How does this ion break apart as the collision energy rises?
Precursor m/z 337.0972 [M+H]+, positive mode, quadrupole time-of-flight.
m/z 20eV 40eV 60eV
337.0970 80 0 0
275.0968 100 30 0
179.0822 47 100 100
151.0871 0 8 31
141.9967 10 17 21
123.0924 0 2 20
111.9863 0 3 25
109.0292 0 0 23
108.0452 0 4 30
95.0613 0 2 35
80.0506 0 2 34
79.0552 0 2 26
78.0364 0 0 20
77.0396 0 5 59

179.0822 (C9H11N2O2+) becomes the base peak at high energy, while 275.0968 (C13H15N4OS+) holds that role at low energy.
Q: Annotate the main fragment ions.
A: 275.0968 C13H15N4OS+, 179.0822 C9H11N2O2+, 151.0871 C8H11N2O+, 141.9967 C5H4NO2S+, 123.0924 C7H11N2+, 111.9863 C4H2NOS+, 108.0452 C6H6NO+, 95.0613 C5H7N2+
Q: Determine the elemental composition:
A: C14H16N4O4S
Q: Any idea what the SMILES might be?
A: CCc1n[nH]c(=O)c(C(=O)NCc2nc(C(=O)O)cs2)c1CC
